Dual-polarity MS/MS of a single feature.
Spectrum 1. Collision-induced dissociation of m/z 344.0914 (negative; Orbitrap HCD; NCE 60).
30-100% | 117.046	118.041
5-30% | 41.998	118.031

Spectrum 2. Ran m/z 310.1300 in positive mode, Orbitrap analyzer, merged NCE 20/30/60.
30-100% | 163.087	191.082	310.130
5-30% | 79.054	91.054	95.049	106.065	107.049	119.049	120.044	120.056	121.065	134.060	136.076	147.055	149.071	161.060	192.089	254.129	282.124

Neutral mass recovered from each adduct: 309.1220 from 344.0914 as [M+Cl]-; 309.1227 from 310.1300 as [M+H]+.
1. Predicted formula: C16H15N5O2
2. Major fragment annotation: from the [M+H]+ precursor, 191.082 C10H11N2O2+; 163.087 C9H11N2O+; 149.071 C8H9N2O+; 134.060 C8H8NO+; 107.049 C7H7O+
3. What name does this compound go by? 2-(2H-benzotriazol-2-yl)-N'-[(E)-(2-methoxyphenyl)methylidene]acetohydrazide
4. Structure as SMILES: c1(OC)ccccc1C=NNC(=O)Cn1nc2ccccc2n1
